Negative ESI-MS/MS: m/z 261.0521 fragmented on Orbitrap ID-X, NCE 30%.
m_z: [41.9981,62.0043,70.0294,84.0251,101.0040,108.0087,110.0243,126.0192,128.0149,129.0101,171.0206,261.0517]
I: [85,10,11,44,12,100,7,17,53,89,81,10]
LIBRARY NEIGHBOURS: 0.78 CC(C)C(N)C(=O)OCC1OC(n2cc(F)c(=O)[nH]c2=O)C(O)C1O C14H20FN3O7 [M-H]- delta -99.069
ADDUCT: [M-H]-
NEUTRAL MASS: 262.0601
FORMULA: C9H11FN2O6
FRAGMENTS: 171.0206 C6H4FN2O3-; 129.0101 C4H2FN2O2-; 128.0149 C5H3FNO2-; 108.0087 C5H2NO2-; 41.9981 CNO-
DIAGNOSTIC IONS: 41.9981 = cyanate
CLASS: Nucleosides, nucleotides, and analogues > Pyrimidine nucleosides
GROUPS: alcohol, pyrimidine, aryl fluoride
SMILES: O=c1[nH]c(=O)n(C2OC(CO)C(O)C2O)cc1F
NAME: 5-Fluorouridine
